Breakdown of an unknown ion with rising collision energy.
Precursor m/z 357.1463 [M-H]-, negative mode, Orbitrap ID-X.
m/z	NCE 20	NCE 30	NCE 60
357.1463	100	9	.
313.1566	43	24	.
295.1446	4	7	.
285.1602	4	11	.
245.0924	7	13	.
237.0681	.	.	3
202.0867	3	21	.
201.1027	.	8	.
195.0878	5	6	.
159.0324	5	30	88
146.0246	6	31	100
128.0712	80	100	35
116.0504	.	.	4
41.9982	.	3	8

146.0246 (C8H4NO2-) becomes the base peak at high energy, while 357.1463 (C19H21N2O5-) holds that role at low energy.
Question: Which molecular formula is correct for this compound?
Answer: C19H22N2O5
Question: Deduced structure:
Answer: CC(C)C(C(=O)N1CCC(C)(C(=O)O)C1)N1C(=O)c2ccccc2C1=O
